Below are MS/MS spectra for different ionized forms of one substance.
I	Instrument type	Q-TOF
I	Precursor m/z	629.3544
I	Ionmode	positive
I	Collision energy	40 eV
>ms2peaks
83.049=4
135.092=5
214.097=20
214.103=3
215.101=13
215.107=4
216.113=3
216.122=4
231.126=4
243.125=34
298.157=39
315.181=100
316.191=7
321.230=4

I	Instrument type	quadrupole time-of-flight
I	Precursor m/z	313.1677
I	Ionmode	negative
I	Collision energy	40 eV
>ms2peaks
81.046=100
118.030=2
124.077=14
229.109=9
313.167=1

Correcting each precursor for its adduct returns 314.1736 from 629.3544 as [2M+H]+, 314.1750 from 313.1677 as [M-H]-.
{"formula": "C17H22N4O2", "fragments": "from the [2M+H]+ precursor, 315.181 C17H23N4O2+, 298.157 C17H20N3O2+, 243.125 C13H15N4O+, 214.097 C12H12N3O+, 135.092 C8H11N2+", "smiles": "Cc1cc(C(=O)Nc2cccc(CN)c2)n(C2CCOCC2)n1", "name": "N-[3-(aminomethyl)phenyl]-3-methyl-1-(oxan-4-yl)-1H-pyrazole-5-carboxamide"}
